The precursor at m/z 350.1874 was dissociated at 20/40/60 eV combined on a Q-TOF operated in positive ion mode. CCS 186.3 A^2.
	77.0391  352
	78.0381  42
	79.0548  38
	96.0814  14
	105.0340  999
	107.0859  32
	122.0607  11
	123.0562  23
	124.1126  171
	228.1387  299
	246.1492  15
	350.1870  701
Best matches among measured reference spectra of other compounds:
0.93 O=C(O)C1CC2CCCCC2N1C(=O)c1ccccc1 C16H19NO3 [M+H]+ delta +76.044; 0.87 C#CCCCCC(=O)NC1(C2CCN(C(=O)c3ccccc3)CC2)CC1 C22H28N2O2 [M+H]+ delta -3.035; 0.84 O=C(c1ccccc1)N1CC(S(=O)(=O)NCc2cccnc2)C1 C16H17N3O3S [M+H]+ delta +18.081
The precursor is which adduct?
[M+H]+
Neutral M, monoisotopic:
349.1790
Formulas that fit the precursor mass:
C21H23N3O2 (+3.1 ppm), C13H28ClN7S (-4.1 ppm), C18H27ClF3N (+4.9 ppm), C16H23F4N3O (+6.9 ppm); 38 CHNOPSFCl formulas within 10 ppm
Top-ranked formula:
C21H23N3O2
Is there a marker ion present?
105.0340 = benzoyl; 77.0391 = phenyl
Structure, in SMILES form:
C1CN(C(=O)c2ccccc2)C2CCCC2(NC(=O)c2cccnc2)C1
